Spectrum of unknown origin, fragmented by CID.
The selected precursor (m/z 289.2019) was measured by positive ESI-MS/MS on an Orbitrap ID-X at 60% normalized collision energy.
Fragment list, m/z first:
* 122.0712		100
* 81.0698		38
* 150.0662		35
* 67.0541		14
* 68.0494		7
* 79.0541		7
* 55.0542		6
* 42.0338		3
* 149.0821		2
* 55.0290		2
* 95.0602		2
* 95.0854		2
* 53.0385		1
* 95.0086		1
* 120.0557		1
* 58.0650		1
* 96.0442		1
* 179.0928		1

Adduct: [M+H]+. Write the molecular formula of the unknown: C16H24N4O. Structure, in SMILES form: C1(C(=O)NC2CC2C2CCCCC2)CCCn2ncnc21.
